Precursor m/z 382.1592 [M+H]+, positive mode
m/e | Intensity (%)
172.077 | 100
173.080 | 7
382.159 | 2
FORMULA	C21H23N3O2S
PRECURSOR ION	C21H24N3O2S+
FRAGMENTS	172.077 C11H10NO+
RDBE	12
GROUPS	amide, benzene ring, indole, piperidine, thiophene
SMILES	CCn1cc(C(=O)N2CCC(NC(=O)c3ccsc3)CC2)c2ccccc21
INSTRUMENT	Bruker timsTOF Pro 2
COLLISION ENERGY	20 eV
CCS	197.8
